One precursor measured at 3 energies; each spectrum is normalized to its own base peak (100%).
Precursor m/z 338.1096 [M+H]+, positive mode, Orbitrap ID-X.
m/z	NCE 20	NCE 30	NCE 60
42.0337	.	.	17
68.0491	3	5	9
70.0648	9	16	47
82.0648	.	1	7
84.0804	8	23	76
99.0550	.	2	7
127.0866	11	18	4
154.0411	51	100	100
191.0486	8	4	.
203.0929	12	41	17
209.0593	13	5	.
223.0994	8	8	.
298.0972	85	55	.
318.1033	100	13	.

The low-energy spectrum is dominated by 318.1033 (C11H17FN5O3S+), the high-energy spectrum by 154.0411 (C6H5FN3O+).
Q: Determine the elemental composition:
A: C11H17F2N5O3S
Q: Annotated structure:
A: CNS(=O)(=O)C1CCN(C(=O)Nc2cnn(C)c2C(F)F)C1
